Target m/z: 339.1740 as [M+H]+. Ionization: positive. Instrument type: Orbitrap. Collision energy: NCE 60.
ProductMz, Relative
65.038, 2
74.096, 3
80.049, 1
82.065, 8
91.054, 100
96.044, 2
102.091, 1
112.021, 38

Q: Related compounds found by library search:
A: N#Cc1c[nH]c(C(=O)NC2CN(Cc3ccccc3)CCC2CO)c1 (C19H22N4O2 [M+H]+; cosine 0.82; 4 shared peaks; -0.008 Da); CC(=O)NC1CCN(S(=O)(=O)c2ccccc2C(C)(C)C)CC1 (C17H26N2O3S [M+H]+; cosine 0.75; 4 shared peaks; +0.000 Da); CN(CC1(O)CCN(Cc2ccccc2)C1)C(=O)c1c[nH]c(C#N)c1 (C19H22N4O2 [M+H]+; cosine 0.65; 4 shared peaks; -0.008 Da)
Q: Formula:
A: C17H26N2O3S
Q: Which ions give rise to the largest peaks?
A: 112.021 C5H6NS+; 91.054 C7H7+; 82.065 C5H8N+; 74.096 C4H12N+
Q: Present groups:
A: amide; sulfonamide; benzene ring; piperidine
Q: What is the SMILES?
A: CCN(CC)C(=O)C1CCN(S(=O)(=O)Cc2ccccc2)CC1
